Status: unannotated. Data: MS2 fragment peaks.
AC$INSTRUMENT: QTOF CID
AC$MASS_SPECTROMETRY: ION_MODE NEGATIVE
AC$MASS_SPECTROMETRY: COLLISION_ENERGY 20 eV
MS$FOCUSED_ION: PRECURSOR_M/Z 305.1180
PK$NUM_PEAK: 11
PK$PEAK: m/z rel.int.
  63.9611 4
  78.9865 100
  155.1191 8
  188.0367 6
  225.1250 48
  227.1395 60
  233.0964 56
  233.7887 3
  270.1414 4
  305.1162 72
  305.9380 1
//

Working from [M-H]-: M = 305.1180 + 1.0073 = 306.1253 Da.
Tolerance 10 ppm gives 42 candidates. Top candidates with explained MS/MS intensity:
C12H22N2O5S +1.1 ppm, 95%
C10H19FN6O2S -7.0 ppm, 76%
C10H21F3N2O3S +9.1 ppm, 97%
Candidate C12H22N2O5S preferred (+1.1 ppm, RDBE 3); candidates such as C10H21F3N2O3S achieve the same coverage only with more heteroatom kinds.
The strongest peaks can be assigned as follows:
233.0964 C9H17N2O3S-, loss of C3H4O2
227.1395 C11H19N2O3-, loss of CH2O2S
225.1250 C11H17N2O3-, loss of CH4O2S
155.1191 C8H15N2O-, loss of C4H6O4S
78.9865 CH3O2S-, loss of C11H18N2O3
63.9611 O2S-, loss of C12H21N2O3
Matched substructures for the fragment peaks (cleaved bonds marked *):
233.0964 *N(CC)C(=O)C1CCCCN1S(C)(=O)=O
227.1395 *N1CCCCC1C(=O)N(CC)CCC(=O)O
225.1250 *N1CCCCC1C(=O)N(CC)CCC(=O)O
155.1191 *N(CC)C(=O)C1CCCCN1*
Compound: 3-[N-ethyl-1-(1-methanesulfonylpiperidin-2-yl)formamido]propanoic acid. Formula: C12H22N2O5S. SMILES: C(CN(CC)C(=O)C1CCCCN1S(C)(=O)=O)C(=O)O.
